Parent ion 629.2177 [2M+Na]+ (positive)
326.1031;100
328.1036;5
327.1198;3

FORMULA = C16H18ClN3O
FRAGMENTS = 326.1031 C16H18ClN3NaO+
INSTRUMENT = Bruker timsTOF Pro 2
COLLISION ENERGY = 60 eV
CCS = 247.3
